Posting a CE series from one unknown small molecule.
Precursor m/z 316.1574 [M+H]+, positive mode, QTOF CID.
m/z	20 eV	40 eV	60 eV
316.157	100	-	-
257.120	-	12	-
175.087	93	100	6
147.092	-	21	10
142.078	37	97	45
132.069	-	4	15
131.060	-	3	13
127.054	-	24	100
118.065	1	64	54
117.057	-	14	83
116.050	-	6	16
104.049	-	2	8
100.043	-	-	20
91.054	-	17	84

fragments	257.120 C14H14FN4+; 175.087 C10H11N2O+; 147.092 C9H11N2+; 142.078 C6H9FN3+; 131.060 C8H7N2+; 118.065 C8H8N+; 116.050 C8H6N+
formula	C16H18FN5O
smiles	CCc1ncnc(NC2CC(=O)N(C)C2c2cccnc2)c1F
